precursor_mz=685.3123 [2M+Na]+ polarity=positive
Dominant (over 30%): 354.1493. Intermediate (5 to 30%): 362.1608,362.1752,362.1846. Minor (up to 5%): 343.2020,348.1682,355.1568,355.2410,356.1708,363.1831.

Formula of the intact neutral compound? C19H25NO2S. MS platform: Bruker timsTOF Pro 2. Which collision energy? 20 eV. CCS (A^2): 269.1.
